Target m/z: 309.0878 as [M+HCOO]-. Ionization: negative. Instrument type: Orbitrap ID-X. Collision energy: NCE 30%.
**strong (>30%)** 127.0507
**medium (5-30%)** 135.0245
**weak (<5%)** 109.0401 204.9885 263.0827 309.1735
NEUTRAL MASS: 264.0910
FORMULA: C13H13FN2O3
FRAGMENTS: 263.0827 C13H12FN2O3-; 127.0507 C5H7N2O2-; 109.0401 C5H5N2O-
SMILES: O=C1CCC(NC(=O)Cc2ccc(F)cc2)C(=O)N1
